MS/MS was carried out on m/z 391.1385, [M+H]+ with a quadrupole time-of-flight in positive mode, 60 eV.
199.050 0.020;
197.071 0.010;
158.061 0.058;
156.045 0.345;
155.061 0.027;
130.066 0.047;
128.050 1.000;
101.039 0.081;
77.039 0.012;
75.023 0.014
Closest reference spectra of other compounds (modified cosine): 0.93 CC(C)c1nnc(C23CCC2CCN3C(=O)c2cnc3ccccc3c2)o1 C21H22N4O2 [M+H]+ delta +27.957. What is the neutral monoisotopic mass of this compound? 390.1304. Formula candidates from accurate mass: C11H24F2N6O3S2 (-1.8 ppm), C19H17F3N4O2 (+2.2 ppm), C14H31O6PS2 (+3.2 ppm), C14H18N10O2S (-5.8 ppm), C14H20F2N6O3S (+6.8 ppm); 145 CHNOPSFCl formulas within 10 ppm. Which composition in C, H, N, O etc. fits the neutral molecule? C19H17F3N4O2. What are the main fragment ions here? 158.061 C10H8NO+; 156.045 C10H6NO+; 128.050 C9H6N+. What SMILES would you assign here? c1cccc2ncc(C(=O)N3CCCCC3c3nnc(CC(F)(F)F)o3)cc12.
